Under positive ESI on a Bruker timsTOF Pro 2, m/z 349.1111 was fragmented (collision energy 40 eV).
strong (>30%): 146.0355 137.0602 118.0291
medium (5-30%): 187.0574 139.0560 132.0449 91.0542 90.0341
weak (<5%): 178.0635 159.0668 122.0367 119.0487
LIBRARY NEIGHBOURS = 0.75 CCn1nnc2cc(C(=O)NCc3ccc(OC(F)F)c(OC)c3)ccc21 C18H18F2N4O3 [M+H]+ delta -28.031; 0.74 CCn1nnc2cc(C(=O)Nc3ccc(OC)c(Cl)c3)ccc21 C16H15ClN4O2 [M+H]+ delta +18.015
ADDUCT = [M+H]+
CANDIDATE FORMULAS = C16H14F2N4O3 (+1.2 ppm), C14H19F2N2O4P (-3.5 ppm), C12H10F2N10O (+8.9 ppm), C22H20S2 (+9.1 ppm); 100 CHNOPSFCl formulas within 10 ppm
FORMULA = C16H14F2N4O3
PRECURSOR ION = C16H15F2N4O3+
FRAGMENTS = 187.0574 C9H9F2O2+; 159.0668 C8H7N4+; 146.0355 C7H4N3O+; 137.0602 C8H9O2+; 132.0449 C8H6NO+; 119.0487 C8H7O+; 91.0542 C7H7+
SMILES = COc1cc(CNC(=O)c2ccc3[nH]nnc3c2)ccc1OC(F)F
